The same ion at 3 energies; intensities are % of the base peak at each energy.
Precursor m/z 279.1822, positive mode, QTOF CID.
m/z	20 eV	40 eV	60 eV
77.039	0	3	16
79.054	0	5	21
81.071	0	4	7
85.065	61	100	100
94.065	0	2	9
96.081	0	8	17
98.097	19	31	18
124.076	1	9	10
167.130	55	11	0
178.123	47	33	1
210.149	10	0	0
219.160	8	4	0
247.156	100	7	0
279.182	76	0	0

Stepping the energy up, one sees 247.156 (C13H19N4O+) lose its lead to 85.065 (C5H9O+).
ADDUCT: [M+H]+
FORMULA: C14H22N4O2
SMILES: n1cncn1CC1CCCN(C(=O)C2(OC)CCC2)C1
NAME: 1-(1-methoxycyclobutanecarbonyl)-3-[(1H-1,2,4-triazol-1-yl)methyl]piperidine
